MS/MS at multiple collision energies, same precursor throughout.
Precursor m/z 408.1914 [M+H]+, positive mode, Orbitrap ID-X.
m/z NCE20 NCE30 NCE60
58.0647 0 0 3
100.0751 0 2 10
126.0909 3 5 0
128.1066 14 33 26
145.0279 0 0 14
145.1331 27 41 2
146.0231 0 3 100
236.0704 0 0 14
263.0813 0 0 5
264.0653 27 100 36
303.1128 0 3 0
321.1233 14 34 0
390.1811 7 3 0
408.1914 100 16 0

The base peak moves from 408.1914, C23H26N3O4+, at the lowest energy to 146.0231, C8H4NO2+, at the highest.
{"fragments": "321.1233 C19H17N2O3+; 264.0653 C16H10NO3+; 236.0704 C15H10NO2+; 146.0231 C8H4NO2+; 145.1331 C7H17N2O+; 145.0279 C9H5O2+; 128.1066 C7H14NO+", "formula": "C23H25N3O4", "smiles": "O=C(Nc1ccccc1C(=O)NCCCN1CCOCC1)c1cc2ccccc2o1"}
